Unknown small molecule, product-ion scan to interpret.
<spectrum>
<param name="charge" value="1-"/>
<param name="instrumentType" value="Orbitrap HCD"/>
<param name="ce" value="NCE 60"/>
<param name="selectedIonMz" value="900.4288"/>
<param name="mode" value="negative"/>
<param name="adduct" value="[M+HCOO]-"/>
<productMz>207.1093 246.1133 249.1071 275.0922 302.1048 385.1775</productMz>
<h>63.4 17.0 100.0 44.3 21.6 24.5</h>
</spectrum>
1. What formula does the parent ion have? C47H53BF2N11O5-
2. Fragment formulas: 302.1048 C17H12N5O-
3. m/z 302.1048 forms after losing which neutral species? C30H41BF2N6O4
4. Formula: C46H52BF2N11O3
5. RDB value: 26
6. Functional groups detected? amide; tertiary amine; aniline nitrogen; benzene ring; piperidine; piperazine; pyrazole
7. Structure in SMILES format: Cc1cc(C)n2c1C=C1C=CC(CCC(=O)NCCN3CCN(CC=CC(=O)N4CCCC(n5nc(-c6ccc(Oc7ccccc7)cc6)c6c(N)ncnc65)C4)CC3)=[N+]1[B-]2(F)F
